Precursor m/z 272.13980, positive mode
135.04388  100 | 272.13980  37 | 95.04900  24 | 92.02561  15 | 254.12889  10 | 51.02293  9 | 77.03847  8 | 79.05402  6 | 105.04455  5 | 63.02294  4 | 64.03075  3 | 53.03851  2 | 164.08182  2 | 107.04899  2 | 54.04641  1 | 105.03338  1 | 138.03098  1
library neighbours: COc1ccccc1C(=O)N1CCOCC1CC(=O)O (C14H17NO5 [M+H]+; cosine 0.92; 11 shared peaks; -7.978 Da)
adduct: [M+H]+
candidate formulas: C15H17N3O2 (+1.6 ppm), C10H20F3N3S (-1.8 ppm), C12H18FN3O3 (-2.6 ppm); 10 CHNOPSFCl formulas within 5 ppm
formula: C15H17N3O2
fragments: 254.12889 C15H16N3O+; 135.04388 C8H7O2+; 95.04900 C6H7O+; 92.02561 C6H4O+; 77.03847 C6H5+
smiles: COc1ccccc1C(=O)Nc1n[nH]c(C2CC2)c1C
instrument: Orbitrap ID-X, MSn scans merged into one pseudo-MS2
collision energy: stepped or merged NCE 20/30/40/60
